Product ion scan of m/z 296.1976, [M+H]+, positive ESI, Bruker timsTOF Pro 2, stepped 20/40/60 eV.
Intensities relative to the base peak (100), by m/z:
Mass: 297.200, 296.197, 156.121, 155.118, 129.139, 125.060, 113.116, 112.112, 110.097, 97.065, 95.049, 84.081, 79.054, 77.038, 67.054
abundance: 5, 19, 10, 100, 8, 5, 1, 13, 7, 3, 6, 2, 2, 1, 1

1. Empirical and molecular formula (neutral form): C15H25N3O3
2. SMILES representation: COCC(NC(=O)NCC1CCCN(C)C1)c1ccco1
